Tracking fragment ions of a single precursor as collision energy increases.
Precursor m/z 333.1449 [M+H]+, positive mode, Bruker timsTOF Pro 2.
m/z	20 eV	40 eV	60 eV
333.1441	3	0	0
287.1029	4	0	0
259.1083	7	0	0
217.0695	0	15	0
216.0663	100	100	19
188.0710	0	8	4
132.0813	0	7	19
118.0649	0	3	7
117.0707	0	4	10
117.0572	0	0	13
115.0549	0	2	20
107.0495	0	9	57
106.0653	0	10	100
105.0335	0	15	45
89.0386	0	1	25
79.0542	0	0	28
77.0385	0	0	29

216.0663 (C12H10NO3+) rules the low-energy spectrum, and 106.0653 (C7H8N+) rules the high-energy one.
Which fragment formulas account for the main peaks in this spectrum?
216.0663 C12H10NO3+, 132.0813 C9H10N+, 117.0572 C8H7N+, 107.0495 C7H7O+, 106.0653 C7H8N+, 105.0335 C7H5O+, 89.0386 C7H5+, 79.0542 C6H7+
Which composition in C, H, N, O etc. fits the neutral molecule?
C17H20N2O5
Report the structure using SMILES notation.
CCOC(=O)C(C)NC(=O)c1ccc(CN2C(=O)CCC2=O)cc1
